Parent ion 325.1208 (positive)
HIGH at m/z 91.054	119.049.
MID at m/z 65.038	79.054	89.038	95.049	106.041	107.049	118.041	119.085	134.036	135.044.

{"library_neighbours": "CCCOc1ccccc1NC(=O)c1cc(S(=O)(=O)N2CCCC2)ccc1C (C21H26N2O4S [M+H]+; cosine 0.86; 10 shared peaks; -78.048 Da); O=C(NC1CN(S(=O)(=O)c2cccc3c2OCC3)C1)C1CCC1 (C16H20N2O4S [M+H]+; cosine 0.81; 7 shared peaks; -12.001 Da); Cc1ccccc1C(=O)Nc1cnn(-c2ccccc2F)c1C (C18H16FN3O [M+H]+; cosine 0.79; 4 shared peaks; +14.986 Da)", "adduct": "[M+H]+", "neutral_mass": "324.1144", "candidate_formulas": "C9H21N6O3PS (+0.5 ppm), C12H18F2N2O6 (+0.7 ppm), C10H20F4N2O3S (+1.4 ppm), C15H20N2O4S (-2.6 ppm), C16H21O5P (+2.7 ppm); 31 CHNOPSFCl formulas within 5 ppm", "formula": "C15H20N2O4S", "fragments": "119.049 C8H7O+, 118.041 C8H6O+, 91.054 C7H7+", "groups": "amide, sulfonamide, benzene ring, morpholine", "smiles": "Cc1ccc(S(=O)(=O)N2CCOCC2)cc1C(=O)NC1CC1", "instrument": "Orbitrap ID-X", "collision_energy": "NCE 60%"}
